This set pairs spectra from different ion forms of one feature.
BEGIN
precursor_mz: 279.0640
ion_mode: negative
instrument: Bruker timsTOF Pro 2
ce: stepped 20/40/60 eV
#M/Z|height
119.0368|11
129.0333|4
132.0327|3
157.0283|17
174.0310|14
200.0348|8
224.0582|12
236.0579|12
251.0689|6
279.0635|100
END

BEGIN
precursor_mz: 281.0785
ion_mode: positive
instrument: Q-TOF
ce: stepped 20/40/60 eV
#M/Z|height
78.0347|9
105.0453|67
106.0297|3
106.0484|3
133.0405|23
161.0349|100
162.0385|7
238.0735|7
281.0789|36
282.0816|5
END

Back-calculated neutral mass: 280.0713 from 279.0640 as [M-H]-; 280.0712 from 281.0785 as [M+H]+.
1. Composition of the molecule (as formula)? C13H8N6O2
2. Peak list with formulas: from the [M+H]+ precursor, 133.0405 C7H5N2O+; 105.0453 C6H5N2+
3. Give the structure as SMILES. O=c1[nH]c2cccc(-c3nc(-c4cnccn4)no3)c2[nH]1
